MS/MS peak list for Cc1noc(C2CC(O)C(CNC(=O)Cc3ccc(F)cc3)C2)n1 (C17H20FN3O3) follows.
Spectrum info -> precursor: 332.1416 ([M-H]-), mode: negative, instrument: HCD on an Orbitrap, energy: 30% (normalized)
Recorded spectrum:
41.998   999 [CNO-]
109.045   172 [C7H6F-]
135.025   33
139.051   37 [C6H7N2O2-]
152.051   36
161.071   34 [C9H9N2O-]
177.067   24 [C9H9N2O2-]
178.098   21 [C9H12N3O-]
179.082   75 [C9H11N2O2-]
196.108   47 [C9H14N3O2-]
222.088   91 [C10H12N3O3-]
332.142   159 [C17H19FN3O3-]
